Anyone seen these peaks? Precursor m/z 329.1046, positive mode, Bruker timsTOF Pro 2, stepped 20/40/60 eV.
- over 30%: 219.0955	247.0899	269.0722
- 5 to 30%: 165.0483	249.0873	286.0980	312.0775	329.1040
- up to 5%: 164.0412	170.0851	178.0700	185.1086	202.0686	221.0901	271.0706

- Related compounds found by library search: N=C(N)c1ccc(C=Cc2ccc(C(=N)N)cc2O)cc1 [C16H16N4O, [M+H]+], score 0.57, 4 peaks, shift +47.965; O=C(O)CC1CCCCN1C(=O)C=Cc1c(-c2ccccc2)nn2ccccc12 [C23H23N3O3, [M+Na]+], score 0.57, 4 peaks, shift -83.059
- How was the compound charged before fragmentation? [M+Na]+
- MONOISOTOPIC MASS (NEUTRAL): 306.1150
- Elemental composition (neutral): C14H18N4O2S
- What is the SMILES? Cc1cc(C)c(C#N)c(SC(C(=O)NC(N)=O)C(C)C)n1
